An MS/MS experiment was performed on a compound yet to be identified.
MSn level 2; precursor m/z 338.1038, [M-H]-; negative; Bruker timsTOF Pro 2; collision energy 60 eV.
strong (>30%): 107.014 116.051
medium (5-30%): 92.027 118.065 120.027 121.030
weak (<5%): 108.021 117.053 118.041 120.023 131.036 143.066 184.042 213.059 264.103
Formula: C19H17NO5
Smiles: O=C(O)c1ccc2c(c1)CCN2C(=O)c1ccc2c(c1)OCCCO2
